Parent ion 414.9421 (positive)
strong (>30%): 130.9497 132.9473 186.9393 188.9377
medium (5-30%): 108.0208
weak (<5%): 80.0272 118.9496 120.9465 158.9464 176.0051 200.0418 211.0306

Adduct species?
[M+H]+
Best-fit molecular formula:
C14H11BrN2O4S2
Top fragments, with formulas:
186.9393 C6H4BrO2+, 130.9497 C4H4Br+, 118.9496 C3H4Br+, 108.0208 C6H4O2+, 80.0272 C5H4O+
Groups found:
amide; sulfone; benzene ring; furan; thiazole; aryl bromide
Structure, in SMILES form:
Cc1cc(Br)oc1C(=O)Nc1nc2ccc(S(C)(=O)=O)cc2s1
Instrument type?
Bruker timsTOF Pro 2
Collision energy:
60 eV
Collision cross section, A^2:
190.8
